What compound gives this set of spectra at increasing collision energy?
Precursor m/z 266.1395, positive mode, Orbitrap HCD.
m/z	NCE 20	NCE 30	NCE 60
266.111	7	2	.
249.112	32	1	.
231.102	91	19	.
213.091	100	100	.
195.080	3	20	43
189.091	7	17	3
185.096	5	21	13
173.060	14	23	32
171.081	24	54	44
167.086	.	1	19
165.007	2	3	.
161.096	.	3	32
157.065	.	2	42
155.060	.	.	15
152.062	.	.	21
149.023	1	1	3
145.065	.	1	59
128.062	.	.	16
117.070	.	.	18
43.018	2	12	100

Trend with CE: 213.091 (C14H13O2+) dominant early, 43.018 (C2H3O+) dominant late.
Which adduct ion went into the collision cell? [M+NH4]+. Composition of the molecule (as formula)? C14H16O4. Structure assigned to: 3-(4-Oxopentyl)-8-hydroxy-3,4-dihydro-1H-2-benzopyran-1-one. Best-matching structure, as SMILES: CC(=O)CCCC1Cc2cccc(O)c2C(=O)O1. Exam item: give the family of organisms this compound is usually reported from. Trichocomaceae.
